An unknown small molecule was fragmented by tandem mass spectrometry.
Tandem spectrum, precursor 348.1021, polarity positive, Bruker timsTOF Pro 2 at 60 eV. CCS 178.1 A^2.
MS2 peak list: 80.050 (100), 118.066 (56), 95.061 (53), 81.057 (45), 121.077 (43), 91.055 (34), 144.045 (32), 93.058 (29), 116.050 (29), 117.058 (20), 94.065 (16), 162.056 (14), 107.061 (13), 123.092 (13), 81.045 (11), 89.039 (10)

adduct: [M+H]+
precursor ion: C16H18N3O4S+
fragments: 144.045 C9H6NO+, 121.077 C7H9N2+, 118.066 C8H8N+, 117.058 C8H7N+, 116.050 C8H6N+, 95.061 C5H7N2+, 93.058 C6H7N+, 91.055 C7H7+
diagnostic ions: 91.055 = benzyl/tropylium
formula: C16H17N3O4S
smiles: Cn1nc(C2CC2)cc1S(=O)(=O)N1CCc2ccc(C(=O)O)cc21
